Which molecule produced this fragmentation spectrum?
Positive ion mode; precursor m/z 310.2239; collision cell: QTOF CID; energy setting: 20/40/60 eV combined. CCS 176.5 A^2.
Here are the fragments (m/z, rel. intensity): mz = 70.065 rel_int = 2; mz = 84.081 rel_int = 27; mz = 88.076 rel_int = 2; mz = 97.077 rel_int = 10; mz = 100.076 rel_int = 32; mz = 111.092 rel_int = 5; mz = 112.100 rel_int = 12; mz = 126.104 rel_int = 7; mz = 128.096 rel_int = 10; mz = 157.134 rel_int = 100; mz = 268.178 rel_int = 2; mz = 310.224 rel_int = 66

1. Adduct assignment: [M+H]+
2. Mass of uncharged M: 309.2165
3. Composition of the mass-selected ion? C15H28N5O2+
4. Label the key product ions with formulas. 157.134 C8H17N2O+; 100.076 C5H10NO+; 84.081 C5H10N+
5. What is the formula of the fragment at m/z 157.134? C8H17N2O+
6. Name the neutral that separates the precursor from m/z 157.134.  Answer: C7H11N3O
7. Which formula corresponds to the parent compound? C15H27N5O2
8. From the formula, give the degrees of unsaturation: 5
9. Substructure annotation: amide, alcohol, tertiary amine, piperazine, pyrazole
10. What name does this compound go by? 2-[4-(2-hydroxyethyl)piperazin-1-yl]-N-[1-(propan-2-yl)-1H-pyrazol-5-yl]propanamide
11. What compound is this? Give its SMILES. CC(C(=O)Nc1ccnn1C(C)C)N1CCN(CCO)CC1
